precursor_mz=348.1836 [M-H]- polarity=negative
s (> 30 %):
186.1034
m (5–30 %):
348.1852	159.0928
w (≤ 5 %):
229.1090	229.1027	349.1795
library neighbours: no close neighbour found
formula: C20H23N5O
fragments: 229.1090 C12H13N4O-, 186.1034 C11H12N3-, 159.0928 C10H11N2-
groups: urea, benzene ring, pyridine, pyrazole
smiles: Cc1cccc(-n2ncc(NC(=O)NC(C)Cc3cccnc3)c2C)c1
instrument: Bruker timsTOF Pro 2
collision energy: 20 eV
ccs: 197.3
